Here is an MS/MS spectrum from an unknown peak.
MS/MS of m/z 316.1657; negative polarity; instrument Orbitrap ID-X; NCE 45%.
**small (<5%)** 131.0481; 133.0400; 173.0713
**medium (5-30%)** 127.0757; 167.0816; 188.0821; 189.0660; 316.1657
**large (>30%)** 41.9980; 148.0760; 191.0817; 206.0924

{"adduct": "[M-H]-", "formula": "C17H23N3O3", "smiles": "CCC(=O)Nc1ccc(C(=O)NNC(=O)C2CCCCC2)cc1", "name": "N-(4-{[2-(cyclohexylcarbonyl)hydrazino]carbonyl}phenyl)propanamide"}
